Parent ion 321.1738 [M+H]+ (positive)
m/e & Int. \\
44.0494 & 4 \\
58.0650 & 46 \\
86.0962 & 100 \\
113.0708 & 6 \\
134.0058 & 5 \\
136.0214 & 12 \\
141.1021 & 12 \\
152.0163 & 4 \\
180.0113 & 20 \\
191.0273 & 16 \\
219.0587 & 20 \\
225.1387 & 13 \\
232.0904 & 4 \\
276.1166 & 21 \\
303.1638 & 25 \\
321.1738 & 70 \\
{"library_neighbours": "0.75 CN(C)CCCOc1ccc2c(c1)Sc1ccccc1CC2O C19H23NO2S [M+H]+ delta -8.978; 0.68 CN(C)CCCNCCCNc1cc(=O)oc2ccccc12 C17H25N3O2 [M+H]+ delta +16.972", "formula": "C16H24N4OS", "fragments": "303.1638 C16H23N4S+; 276.1166 C14H18N3OS+; 219.0587 C11H11N2OS+; 191.0273 C9H7N2OS+; 141.1021 C7H13N2O+; 136.0214 C7H6NS+; 86.0962 C5H12N+; 58.0650 C3H8N+", "smiles": "c1(C(=O)NCCCNCCCN(C)C)nc2ccccc2s1", "name": "N-(3-{[3-(dimethylamino)propyl]amino}propyl)-1,3-benzothiazole-2-carboxamide", "instrument": "Orbitrap ID-X, MSn scans merged into one pseudo-MS2", "collision_energy": "stepped or merged NCE 20/30/40/45/60"}
